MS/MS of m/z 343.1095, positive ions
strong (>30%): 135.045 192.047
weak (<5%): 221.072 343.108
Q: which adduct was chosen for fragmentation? [M+H]+. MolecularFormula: C18H15FN2O4. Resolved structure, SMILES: O=C1CCc2cc(C(=O)NCc3ccc4c(c3)OCO4)c(F)cc2N1. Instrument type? Bruker timsTOF Pro 2. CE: 20 eV. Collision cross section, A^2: 181.7.
